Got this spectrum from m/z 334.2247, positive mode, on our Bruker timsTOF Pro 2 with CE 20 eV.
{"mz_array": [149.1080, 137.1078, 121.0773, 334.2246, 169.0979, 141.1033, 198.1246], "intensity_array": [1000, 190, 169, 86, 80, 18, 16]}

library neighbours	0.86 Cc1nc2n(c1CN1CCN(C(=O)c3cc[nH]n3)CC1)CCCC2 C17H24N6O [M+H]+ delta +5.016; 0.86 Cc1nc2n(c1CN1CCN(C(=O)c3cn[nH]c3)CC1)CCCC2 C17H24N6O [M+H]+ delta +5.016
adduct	[M+H]+
candidate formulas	C16H32ClN3O2 (-2.6 ppm), C17H27N5O2 (+2.8 ppm), C17H35NOS2 (+4.3 ppm), C12H27F4N5O (+6.8 ppm), C14H31N5O2S (-7.3 ppm); 12 CHNOPSFCl formulas within 10 ppm
formula	C17H27N5O2
smiles	CNC(=O)C1(C)CCN(C(=O)NCc2c(C3CCC3)cnn2C)C1
